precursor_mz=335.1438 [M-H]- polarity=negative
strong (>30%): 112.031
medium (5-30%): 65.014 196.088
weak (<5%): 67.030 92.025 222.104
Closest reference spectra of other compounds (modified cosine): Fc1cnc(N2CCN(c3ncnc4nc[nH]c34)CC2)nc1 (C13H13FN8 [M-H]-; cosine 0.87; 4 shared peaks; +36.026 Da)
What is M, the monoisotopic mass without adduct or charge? 336.1510
Which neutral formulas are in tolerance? C15H18F2N6O (+0.2 ppm), C20H20F4 (+2.9 ppm), C12H25ClN6OS (+3.5 ppm), C16H29ClO3S (-4.5 ppm), C13H23F2N4O2P (-4.7 ppm); 25 CHNOPSFCl formulas within 5 ppm
Which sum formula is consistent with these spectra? C15H18F2N6O
Which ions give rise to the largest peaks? 112.031 C4H3FN3-
Can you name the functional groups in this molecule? piperazine, pyrimidine, aryl fluoride
Predicted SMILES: CC(C)c1nc(N2CCN(c3ncncc3F)CC2)[nH]c(=O)c1F
MS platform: Orbitrap ID-X
Collision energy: NCE 60
